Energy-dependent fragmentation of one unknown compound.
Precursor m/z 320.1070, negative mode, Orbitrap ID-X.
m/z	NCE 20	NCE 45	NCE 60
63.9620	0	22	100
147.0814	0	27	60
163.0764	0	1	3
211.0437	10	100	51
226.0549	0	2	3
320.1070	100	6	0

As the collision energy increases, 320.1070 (C15H18N3O3S-) gives way to 63.9620 (O2S-) as the dominant ion.
{"adduct": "[M-H]-", "fragments": "211.0437 C10H11O3S-; 147.0814 C10H11O-; 63.9620 O2S-", "formula": "C15H19N3O3S", "smiles": "Cc1n[nH]c(C)c1NS(=O)(=O)c1ccc2c(c1)CC(C)(C)O2"}
